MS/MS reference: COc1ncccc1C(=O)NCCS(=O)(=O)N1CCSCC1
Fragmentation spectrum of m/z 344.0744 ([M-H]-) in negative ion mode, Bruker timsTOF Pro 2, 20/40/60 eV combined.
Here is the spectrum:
63.962 ... 81 "O2S-" / 64.970 ... 39 "HO2S-" / 166.000 ... 1000 "C4H8NO2S2-" / 284.072 ... 129 "C11H14N3O4S-" / 284.075 ... 53 / 284.079 ... 25
